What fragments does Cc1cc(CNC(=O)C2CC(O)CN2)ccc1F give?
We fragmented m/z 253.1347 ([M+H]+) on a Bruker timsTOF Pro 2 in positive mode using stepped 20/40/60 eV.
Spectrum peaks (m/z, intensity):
    Peak m/z    Rel. Int.          Ion
--------------------------------------
     68.0498            7       C4H6N+
     77.0391            9        C6H5+
     86.0602           78      C4H8NO+
     97.0453            3       C6H6F+
    103.0547            9        C8H7+
    123.0608          100       C8H8F+
    208.1139           13   C12H15FNO+
    253.1353           21 C13H18FN2O2+
